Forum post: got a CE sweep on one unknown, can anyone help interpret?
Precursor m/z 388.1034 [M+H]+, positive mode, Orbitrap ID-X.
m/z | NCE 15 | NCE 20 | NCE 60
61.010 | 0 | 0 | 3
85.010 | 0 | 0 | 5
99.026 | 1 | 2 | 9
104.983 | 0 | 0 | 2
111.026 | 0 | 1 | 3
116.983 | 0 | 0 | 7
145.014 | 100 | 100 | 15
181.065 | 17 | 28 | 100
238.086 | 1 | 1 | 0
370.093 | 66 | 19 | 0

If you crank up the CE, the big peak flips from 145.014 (C6H9S2+) to 181.065 (C13H9O+).
Q: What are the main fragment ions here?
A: 370.093 C20H20NO2S2+, 181.065 C13H9O+, 145.014 C6H9S2+
Q: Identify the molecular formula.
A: C20H21NO3S2
Q: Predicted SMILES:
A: O=C(NCC1(O)CSCCSC1)C1c2ccccc2Oc2ccccc21
